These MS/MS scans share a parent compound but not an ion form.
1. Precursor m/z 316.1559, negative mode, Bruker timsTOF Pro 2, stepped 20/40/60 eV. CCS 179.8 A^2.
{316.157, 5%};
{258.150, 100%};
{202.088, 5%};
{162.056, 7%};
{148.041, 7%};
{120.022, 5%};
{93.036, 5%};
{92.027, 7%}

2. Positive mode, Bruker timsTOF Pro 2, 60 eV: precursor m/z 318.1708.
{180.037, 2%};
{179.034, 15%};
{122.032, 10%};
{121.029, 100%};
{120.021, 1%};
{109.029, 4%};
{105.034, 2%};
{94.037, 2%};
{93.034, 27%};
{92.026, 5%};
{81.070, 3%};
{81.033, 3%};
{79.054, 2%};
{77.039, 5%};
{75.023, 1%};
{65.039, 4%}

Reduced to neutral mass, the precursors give 317.1632 from 316.1559 as [M-H]-; 317.1635 from 318.1708 as [M+H]+.
FORMULA	C18H23NO4
FRAGMENTS	from the [M+H]+ precursor, 179.034 C9H7O4+; 121.029 C7H5O2+; 93.034 C6H5O+; 92.026 C6H4O+; 77.039 C6H5+
SMILES	CC=CCC1CCCN(C(=O)c2ccc(OCC(=O)O)cc2)C1
NAME	2-{4-[3-(but-2-en-1-yl)piperidine-1-carbonyl]phenoxy}acetic acid
